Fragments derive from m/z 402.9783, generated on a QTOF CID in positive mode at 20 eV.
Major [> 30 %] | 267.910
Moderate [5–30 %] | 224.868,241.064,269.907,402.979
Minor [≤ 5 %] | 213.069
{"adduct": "[M+H]+", "formula": "C14H15BrN2O3S2", "fragments": "267.910 C6H7BrNO2S2+; 241.064 C10H13N2O3S+; 224.868 C4H2BrO2S2+; 213.069 C9H13N2O2S+", "smiles": "c1cccc(NC(=O)CN(C)S(=O)(=O)c2ccc(Br)s2)c1C"}
